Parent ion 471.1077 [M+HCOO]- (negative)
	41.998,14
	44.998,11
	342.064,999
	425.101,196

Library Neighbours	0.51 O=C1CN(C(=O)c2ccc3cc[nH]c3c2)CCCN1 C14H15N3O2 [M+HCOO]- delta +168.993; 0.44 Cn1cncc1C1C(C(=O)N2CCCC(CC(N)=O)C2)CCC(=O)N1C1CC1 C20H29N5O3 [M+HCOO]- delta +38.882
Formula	C21H19ClN4O4
Fragments	425.101 C21H18ClN4O4-, 342.064 C17H13ClN3O3-
Class	Organoheterocyclic compounds > Quinolines and derivatives > Quinoline carboxamides
Smiles	COc1cc2nccc(Oc3ccc(NC(=O)NC4CC4)c(Cl)c3)c2cc1C(N)=O
Name	Lenvatinib
Instrument	Orbitrap ID-X
Collision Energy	15% (normalized)
